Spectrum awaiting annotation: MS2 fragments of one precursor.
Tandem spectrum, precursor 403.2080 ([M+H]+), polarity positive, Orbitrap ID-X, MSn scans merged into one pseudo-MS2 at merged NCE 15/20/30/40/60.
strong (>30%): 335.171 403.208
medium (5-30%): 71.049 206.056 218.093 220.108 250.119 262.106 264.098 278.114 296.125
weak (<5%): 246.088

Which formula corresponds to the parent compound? C19H26N6O4. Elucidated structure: COCCCn1c(C(=O)NCCCn2ccnc2)cc2c(=O)n(C)c(=O)n(C)c21.
